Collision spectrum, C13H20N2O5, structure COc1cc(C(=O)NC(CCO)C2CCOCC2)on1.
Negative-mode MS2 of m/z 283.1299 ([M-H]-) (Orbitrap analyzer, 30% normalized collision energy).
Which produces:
```
65.998   999
41.998   174
140.071   145
139.076   129
44.014   57
98.024   36
```
